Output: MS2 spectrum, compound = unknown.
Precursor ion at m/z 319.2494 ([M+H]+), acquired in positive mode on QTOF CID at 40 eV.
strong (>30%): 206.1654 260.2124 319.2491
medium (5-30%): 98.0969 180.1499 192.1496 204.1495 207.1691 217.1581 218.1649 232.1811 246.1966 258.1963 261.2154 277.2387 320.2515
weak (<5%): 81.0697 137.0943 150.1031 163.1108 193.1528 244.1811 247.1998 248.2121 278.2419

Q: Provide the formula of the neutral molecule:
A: C18H30N4O
Q: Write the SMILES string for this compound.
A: CC(=O)NCC1CCCN(c2nc(C)c(CC(C)C)c(C)n2)C1
Q: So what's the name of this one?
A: N-({1-[4,6-dimethyl-5-(2-methylpropyl)pyrimidin-2-yl]piperidin-3-yl}methyl)acetamide
